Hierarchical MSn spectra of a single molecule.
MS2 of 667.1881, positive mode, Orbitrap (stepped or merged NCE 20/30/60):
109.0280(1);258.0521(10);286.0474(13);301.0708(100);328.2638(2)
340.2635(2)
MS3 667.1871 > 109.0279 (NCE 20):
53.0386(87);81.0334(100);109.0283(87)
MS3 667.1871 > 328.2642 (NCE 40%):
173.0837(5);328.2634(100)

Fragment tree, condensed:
C30H35O17+ -(C24H30O15)-> C6H5O2+
Question: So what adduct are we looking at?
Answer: [M+H]+
Question: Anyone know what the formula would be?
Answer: C30H34O17
Question: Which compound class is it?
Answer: Flavonoids / Flavonoid glycosides
Question: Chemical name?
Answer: 7-[2-O-(6-O-Acetyl-beta-D-allopyranosyl)-beta-D-glucopyranosyloxy]-5,8-dihydroxy-4'-methoxyflavone
Question: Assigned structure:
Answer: COc1ccc(-c2cc(=O)c3c(O)cc(OC4OC(CO)C(O)C(O)C4OC4OC(COC(C)=O)C(O)C(O)C4O)c(O)c3o2)cc1
